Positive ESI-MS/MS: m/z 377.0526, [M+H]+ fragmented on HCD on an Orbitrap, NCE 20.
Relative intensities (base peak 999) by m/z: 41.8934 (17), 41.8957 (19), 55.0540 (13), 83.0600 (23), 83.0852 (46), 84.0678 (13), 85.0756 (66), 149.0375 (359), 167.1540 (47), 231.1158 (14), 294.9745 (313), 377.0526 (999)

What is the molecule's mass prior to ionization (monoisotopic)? 376.0456. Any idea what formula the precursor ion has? C14H22BrN2O3S+. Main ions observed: 294.9745 C8H12BrN2O3S+, 167.1540 C10H19N2+, 149.0375 C4H9N2O2S+, 85.0756 C4H9N2+, 83.0852 C6H11+. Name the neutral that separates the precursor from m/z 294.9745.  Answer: C6H10. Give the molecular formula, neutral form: C14H21BrN2O3S. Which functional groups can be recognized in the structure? tertiary amine, sulfonamide, piperazine, furan, aryl bromide. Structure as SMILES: Brc1ccc(S(=O)(=O)N2CCN(C3CCCCC3)CC2)o1.
